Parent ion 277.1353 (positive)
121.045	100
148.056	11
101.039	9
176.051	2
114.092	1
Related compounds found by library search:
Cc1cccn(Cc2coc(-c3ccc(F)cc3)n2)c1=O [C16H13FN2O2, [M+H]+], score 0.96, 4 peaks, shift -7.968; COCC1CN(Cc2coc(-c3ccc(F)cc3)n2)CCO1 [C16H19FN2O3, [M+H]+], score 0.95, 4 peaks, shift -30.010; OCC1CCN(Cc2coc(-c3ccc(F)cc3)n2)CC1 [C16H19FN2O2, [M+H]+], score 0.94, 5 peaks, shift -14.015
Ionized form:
[M+H]+
exact_mass_neutral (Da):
276.1274
Which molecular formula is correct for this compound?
C15H17FN2O2
Q: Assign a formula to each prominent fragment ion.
148.056 C9H7FN+
Please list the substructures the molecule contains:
tertiary amine, benzene ring, morpholine, aryl fluoride
Can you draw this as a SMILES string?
N1(Cc2coc(-c3ccc(F)cc3)n2)CCOCC1C
Instrument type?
Bruker timsTOF Pro 2
Which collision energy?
40 eV
Collision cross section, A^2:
163.2
